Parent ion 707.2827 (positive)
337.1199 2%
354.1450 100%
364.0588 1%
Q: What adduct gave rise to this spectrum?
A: [2M+H]+
Q: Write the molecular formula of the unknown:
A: C19H19N3O4
Q: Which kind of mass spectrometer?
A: Bruker timsTOF Pro 2
Q: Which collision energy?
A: 20 eV
Q: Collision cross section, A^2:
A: 257.4
